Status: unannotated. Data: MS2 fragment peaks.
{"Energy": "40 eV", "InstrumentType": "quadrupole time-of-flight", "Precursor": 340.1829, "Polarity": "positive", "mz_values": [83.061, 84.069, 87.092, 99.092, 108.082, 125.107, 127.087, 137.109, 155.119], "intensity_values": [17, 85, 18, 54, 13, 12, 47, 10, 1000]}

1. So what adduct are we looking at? [M+H]+
2. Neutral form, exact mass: 339.1758
3. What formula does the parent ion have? C17H24F2N3O2+
4. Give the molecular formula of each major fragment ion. 155.119 C8H15N2O+, 127.087 C6H11N2O+, 99.092 C5H11N2+, 84.069 C4H8N2+
5. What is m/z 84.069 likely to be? C4H8N2+
6. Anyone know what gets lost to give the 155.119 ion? C9H9F2NO
7. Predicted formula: C17H23F2N3O2
8. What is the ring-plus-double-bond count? 7
9. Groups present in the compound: amide, secondary amine, tertiary amine, benzene ring, piperazine, aryl fluoride
10. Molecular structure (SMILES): CN(Cc1ccc(F)cc1F)C(=O)C1(N2CCNCC2)CCOC1
11. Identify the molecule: N-[(2,4-difluorophenyl)methyl]-N-methyl-3-(piperazin-1-yl)oxolane-3-carboxamide
